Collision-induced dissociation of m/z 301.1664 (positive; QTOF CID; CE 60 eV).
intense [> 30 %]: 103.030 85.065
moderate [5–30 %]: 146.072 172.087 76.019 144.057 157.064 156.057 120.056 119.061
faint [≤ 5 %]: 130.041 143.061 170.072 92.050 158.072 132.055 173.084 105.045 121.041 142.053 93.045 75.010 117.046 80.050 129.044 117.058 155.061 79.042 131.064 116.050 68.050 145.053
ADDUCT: [M+H]+
FORMULA: C16H20N4O2
GROUPS: amide, methoxy, aniline nitrogen, nitrile, pyridine, piperazine
SMILES: COC1(C(=O)N2CCN(c3cccc(C#N)n3)CC2)CCC1
